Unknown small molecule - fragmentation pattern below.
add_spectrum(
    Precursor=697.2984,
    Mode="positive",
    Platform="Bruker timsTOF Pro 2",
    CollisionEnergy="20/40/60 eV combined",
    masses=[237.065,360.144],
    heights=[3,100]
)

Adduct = [2M+Na]+
Formula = C18H19N5O2
Smiles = CCc1ccccc1-n1cc(O)c(C(=O)N(C)Cc2cnccn2)n1
Name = 1-(2-ethylphenyl)-4-hydroxy-N-methyl-N-[(pyrazin-2-yl)methyl]-1H-pyrazole-3-carboxamide
